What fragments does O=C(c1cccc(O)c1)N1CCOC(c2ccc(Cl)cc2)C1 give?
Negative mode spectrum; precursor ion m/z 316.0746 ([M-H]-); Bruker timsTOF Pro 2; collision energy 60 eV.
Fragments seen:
strong (>30%): 92.0273 93.0345 [C6H5O-] 106.0422 118.0293 [C7H4NO-] 146.0242 [C8H4NO2-]
medium (5-30%): 91.0188 [C6H3O-] 107.0512 [C7H7O-] 111.0001 [C6H4Cl-] 119.0492 [C8H7O-] 121.0286 [C7H5O2-] 131.0376 [C8H5NO-] 132.0449 [C8H6NO-] 159.0320 [C9H5NO2-] 160.0405 [C9H6NO2-]
weak (<5%): 135.0438 [C8H7O2-] 144.0459 [C9H6NO-] 148.0417 [C8H6NO2-] 153.0116 [C8H6ClO-] 162.0559 [C9H8NO2-] 174.0561 [C10H8NO2-]
